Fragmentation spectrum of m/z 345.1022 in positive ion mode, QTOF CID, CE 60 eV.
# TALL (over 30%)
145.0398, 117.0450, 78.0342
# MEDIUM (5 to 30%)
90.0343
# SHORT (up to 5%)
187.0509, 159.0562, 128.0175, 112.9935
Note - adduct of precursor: [M+H]+. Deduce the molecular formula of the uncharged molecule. C16H16N4O3S. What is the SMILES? COc1cc(CN(C)C(=O)c2c(-c3ccccn3)noc2C)sn1.
